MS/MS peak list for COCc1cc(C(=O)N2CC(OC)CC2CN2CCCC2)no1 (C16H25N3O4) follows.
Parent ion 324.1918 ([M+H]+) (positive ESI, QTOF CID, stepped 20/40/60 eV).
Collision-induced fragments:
big peaks, over 30%	140.0346 / 253.1189 / 324.1922
mid-size peaks, 5 to 30%	108.0446
small peaks, up to 5%	80.0495 / 84.0807 / 97.0646 / 136.1126 / 221.0928
